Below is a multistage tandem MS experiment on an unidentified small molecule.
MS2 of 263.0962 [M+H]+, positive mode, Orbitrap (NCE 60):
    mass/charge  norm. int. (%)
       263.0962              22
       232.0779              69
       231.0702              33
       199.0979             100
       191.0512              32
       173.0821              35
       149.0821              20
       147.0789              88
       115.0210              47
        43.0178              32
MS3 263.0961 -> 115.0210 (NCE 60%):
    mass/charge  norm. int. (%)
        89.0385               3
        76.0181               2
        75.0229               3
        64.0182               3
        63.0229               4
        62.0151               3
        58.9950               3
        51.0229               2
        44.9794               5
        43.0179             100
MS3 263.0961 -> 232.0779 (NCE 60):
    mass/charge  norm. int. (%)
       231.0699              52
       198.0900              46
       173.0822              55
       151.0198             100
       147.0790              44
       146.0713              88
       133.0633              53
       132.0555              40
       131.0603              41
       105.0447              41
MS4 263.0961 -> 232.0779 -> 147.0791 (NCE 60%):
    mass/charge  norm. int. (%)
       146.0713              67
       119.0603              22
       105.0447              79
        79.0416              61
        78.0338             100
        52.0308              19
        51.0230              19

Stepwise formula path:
C12H15N4OS+ -(C7H8N4)-> C5H7OS+
C12H15N4OS+ -(CH3O)-> C11H12N4S+
- What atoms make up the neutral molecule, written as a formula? C12H14N4OS
- Translate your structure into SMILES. n1cc2c(nc1C)N=C1SC(CCO)=C(C)N1C2
- Library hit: Thiochrome
